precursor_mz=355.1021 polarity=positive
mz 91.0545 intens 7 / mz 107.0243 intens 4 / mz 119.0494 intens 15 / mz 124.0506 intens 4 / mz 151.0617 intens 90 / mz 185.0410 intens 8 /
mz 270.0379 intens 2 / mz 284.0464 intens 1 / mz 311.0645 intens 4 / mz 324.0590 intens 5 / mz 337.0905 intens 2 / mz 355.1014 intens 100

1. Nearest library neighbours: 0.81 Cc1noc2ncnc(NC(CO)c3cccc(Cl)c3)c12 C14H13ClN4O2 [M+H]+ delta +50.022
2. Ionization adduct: [M+H]+
3. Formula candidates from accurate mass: C15H13F3N4O3 (+2.4 ppm), C15H16F2N4O2S (-3.9 ppm), C12H20ClFN4O3S (+5.5 ppm), C19H24Cl2S (-7.8 ppm); 113 CHNOPSFCl formulas within 10 ppm
4. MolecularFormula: C15H13F3N4O3
5. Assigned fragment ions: 324.0590 C14H9F3N3O3+; 185.0410 C9H7F2O2+; 151.0617 C6H7N4O+; 119.0494 C8H7O+; 91.0545 C7H7+
6. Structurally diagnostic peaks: 91.0545 = benzyl/tropylium
7. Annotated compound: 2-({3-methyl-[1,2]oxazolo[5,4-d]pyrimidin-4-yl}amino)-2-[2-(trifluoromethoxy)phenyl]ethan-1-ol
8. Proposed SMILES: Cc1noc2ncnc(NC(CO)c3ccccc3OC(F)(F)F)c12
9. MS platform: Bruker timsTOF Pro 2
10. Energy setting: 20 eV
11. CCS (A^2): 172.5
